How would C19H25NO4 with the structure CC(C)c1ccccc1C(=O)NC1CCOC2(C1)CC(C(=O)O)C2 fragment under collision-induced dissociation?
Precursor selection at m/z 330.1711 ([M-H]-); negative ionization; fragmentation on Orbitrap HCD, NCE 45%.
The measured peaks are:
41.9983:100 "CNO-"
162.0926:64 "C10H12NO-"
188.1085:22 "C12H14NO-"
